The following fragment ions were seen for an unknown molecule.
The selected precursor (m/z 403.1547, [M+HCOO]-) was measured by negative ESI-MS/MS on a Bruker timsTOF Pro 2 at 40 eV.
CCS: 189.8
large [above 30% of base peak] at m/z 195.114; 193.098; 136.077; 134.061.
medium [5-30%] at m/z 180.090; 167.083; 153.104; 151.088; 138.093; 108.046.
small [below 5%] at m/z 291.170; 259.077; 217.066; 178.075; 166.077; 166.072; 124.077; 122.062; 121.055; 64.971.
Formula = C16H26N2O5S
Smiles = N(C)C(=O)C1CCS(=O)(=O)C12CN(C(=O)CC1(O)CCCCC1)C2
Name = 2-[2-(1-hydroxycyclohexyl)acetyl]-N-methyl-5,5-dioxo-5lambda6-thia-2-azaspiro[3.4]octane-8-carboxamide
